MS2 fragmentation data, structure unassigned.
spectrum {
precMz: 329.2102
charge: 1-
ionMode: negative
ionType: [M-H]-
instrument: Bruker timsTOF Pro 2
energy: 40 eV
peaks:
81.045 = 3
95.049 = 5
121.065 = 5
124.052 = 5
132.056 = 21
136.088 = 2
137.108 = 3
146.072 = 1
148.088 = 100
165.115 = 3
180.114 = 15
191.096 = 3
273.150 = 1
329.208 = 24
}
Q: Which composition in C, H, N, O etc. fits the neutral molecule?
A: C17H26N6O
Q: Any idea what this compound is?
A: 1-(1-tert-butyl-3-methyl-1H-pyrazole-4-carbonyl)-2-(5-methyl-1H-1,2,4-triazol-3-yl)piperidine
Q: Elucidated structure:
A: Cc1nc(C2CCCCN2C(=O)c2cn(C(C)(C)C)nc2C)n[nH]1
